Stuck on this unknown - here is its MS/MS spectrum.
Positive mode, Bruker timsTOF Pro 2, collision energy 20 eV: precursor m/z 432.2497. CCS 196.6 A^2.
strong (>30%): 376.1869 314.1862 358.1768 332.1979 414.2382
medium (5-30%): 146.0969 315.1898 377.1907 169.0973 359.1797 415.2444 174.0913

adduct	[M+H]+
precursor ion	C23H34N3O5+
formula	C23H33N3O5
groups	amide; alcohol; carbamate; benzene ring; piperidine
smiles	CC(C)(C)OC(=O)N1CCCCC1CNC(=O)C(=O)N1CCc2ccccc2C1CO
